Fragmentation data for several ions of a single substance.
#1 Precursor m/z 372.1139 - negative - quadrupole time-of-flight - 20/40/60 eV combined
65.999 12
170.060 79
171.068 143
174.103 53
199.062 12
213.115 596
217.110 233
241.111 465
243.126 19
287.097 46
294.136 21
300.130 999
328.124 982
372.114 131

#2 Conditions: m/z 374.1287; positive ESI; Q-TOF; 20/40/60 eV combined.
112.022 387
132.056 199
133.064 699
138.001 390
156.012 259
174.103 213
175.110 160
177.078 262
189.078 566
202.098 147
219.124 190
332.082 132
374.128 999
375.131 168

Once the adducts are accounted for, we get 373.1212 from 372.1139 as [M-H]-, 373.1214 from 374.1287 as [M+H]+.
{"formula": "C17H19N5O3S", "fragments": "from the [M+H]+ precursor, 189.078 C9H9N4O+, 177.078 C8H9N4O+, 156.012 C6H6NO2S+, 138.001 C6H4NOS+, 112.022 C5H6NS+", "smiles": "Cc1cc(C(=O)NCCc2nc(C(=O)O)cs2)c2cnn(C(C)C)c2n1"}
